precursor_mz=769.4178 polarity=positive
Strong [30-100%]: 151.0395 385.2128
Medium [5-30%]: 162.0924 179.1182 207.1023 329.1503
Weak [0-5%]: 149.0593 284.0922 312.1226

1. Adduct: [2M+H]+
2. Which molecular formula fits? C22H28N2O4
3. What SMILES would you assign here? COc1ccc(C(=O)NCc2ccc(C(=O)N(C)C)cc2)c(OCC(C)C)c1
4. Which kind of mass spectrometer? Bruker timsTOF Pro 2
5. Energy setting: stepped 20/40/60 eV
6. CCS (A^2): 275.1
